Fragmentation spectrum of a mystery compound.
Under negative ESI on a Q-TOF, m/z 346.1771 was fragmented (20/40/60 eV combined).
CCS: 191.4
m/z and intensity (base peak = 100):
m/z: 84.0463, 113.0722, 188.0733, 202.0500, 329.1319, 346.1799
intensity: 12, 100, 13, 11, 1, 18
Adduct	[M-H]-
Neutral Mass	347.1845
Formula	C18H25N3O4
Rdbe	8
Groups	lactam; methoxy; urea; benzene ring; piperazine
Smiles	C=CCc1cc(CNC(=O)N2CCNC(=O)C2C)cc(OC)c1OC
Name	N-{[3,4-dimethoxy-5-(prop-2-en-1-yl)phenyl]methyl}-2-methyl-3-oxopiperazine-1-carboxamide
